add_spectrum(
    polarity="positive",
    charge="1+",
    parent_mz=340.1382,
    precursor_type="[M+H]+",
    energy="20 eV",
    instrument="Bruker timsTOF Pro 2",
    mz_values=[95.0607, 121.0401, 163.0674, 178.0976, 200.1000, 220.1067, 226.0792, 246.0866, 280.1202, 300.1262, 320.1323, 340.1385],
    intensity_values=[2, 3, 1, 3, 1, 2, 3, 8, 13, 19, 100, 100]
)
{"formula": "C15H16F3N5O", "fragments": "320.1323 C15H16F2N5O+; 300.1262 C15H15FN5O+; 280.1202 C15H14N5O+; 246.0866 C10H11F3N3O+; 226.0792 C10H10F2N3O+; 121.0401 C6H5N2O+", "neutral_losses": "FH (hydrogen fluoride) to 320.1323", "smiles": "c1ncccc1NC(=O)NCC1CCc2nc(C(F)(F)F)cn2C1"}
